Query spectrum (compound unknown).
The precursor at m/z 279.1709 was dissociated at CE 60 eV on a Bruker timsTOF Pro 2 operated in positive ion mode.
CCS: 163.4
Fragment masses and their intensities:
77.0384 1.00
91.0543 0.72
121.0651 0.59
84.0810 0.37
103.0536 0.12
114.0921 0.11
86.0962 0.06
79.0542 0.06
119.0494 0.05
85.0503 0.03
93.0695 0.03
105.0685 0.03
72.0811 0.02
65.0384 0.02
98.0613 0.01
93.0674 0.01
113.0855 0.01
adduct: [M+H]+
formula: C15H22N2O3
groups: amide, alcohol, tertiary amine, benzene ring, morpholine
smiles: O=C(NCc1cccc(CO)c1)C1CN(CC)CCO1
name: 4-ethyl-N-{[3-(hydroxymethyl)phenyl]methyl}morpholine-2-carboxamide
